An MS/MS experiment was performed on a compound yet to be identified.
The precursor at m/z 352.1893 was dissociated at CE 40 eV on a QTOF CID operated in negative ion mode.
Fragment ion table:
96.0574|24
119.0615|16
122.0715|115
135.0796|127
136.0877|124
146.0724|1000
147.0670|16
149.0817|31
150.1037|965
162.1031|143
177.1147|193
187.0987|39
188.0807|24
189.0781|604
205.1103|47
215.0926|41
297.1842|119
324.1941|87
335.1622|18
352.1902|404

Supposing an [M-H]- ion, M works out to 352.1893 + 1.0073 = 353.1966 Da.
formula_candidates=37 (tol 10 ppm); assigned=C18H23N7O; error=+0.5 ppm; rdbe=11
The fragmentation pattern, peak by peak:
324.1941 C17H22N7-, loss of carbon monoxide (CO)
205.1103 C10H13N4O-, loss of C8H9N3
189.0781 C9H9N4O-, loss of C9H13N3
177.1147 C9H13N4-, loss of C9H9N3O
162.1031 C9H12N3-, loss of C9H10N4O
150.1037 C8H12N3-, loss of C10H10N4O
146.0724 C8H8N3-, loss of C10H14N4O
136.0877 C7H10N3-, loss of C11H12N4O
122.0715 C6H8N3-, loss of C12H14N4O
The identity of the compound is CCc1nc(C2CCN(C(=O)c3cc(C)nc4c3cnn4C)CC2)n[nH]1, formula C18H23N7O.
